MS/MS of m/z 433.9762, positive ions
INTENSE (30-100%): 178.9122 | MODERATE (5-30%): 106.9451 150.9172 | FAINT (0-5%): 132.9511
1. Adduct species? [M+H]+
2. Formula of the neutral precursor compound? C16H11Cl2F2N3OS2
3. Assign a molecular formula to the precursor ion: C16H12Cl2F2N3OS2+
4. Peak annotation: 178.9122 C5HCl2OS+; 150.9172 C4HCl2S+
5. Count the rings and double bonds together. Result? 11
6. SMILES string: c1(Cl)sc(Cl)cc1C(=O)N1CCN(c2nc3c(F)cc(F)cc3s2)CC1
7. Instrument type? Orbitrap ID-X
8. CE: NCE 60
